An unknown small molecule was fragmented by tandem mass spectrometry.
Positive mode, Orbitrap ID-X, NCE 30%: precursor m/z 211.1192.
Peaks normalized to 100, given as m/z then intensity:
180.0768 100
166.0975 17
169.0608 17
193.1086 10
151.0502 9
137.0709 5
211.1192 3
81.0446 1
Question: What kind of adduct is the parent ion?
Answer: [M+H]+
Question: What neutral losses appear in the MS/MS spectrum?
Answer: H2O (water) to 193.1086; CH5N (methylamine) to 180.0768
Question: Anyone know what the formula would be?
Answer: C9H14N4O2
Question: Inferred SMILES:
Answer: c1nc(C(=O)NC)c(C(=O)NC)n1CC
Question: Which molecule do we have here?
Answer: Etimizol
